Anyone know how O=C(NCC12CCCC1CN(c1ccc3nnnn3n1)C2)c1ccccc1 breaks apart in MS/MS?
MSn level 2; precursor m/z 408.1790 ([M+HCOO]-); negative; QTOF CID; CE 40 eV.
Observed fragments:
362.1725; 62
306.1604; 3
279.1504; 37
241.1351; 9
212.1089; 5
201.1140; 2
199.0990; 3
182.0488; 100
174.1036; 2
173.1079; 7
159.0939; 5
144.0449; 3
120.0452; 20
103.0303; 2
92.0244; 3
91.0299; 26
